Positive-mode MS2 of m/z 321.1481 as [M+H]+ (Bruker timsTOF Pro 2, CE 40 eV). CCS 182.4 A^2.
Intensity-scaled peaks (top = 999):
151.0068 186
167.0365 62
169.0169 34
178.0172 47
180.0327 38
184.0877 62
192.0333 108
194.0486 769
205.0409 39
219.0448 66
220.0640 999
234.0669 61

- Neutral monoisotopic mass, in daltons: 320.1404
- Precursor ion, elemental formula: C16H22ClN4O+
- Main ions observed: 220.0640 C11H11ClN3+; 219.0448 C10H8ClN4+; 194.0486 C9H9ClN3+; 192.0333 C9H7ClN3+; 184.0877 C11H10N3+; 178.0172 C8H5ClN3+; 167.0365 C8H8ClN2+; 151.0068 C7H4ClN2+
- Fragment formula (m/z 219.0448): C10H8ClN4+
- Product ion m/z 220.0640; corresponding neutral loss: C5H11NO
- Empirical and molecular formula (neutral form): C16H21ClN4O
- Degree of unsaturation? 8
- Detected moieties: alcohol, tertiary amine, aniline nitrogen, nitrile, pyridine, piperazine, aryl chloride
- In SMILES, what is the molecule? Cc1nc(N2CCN(CC(O)C3CC3)CC2)c(Cl)cc1C#N
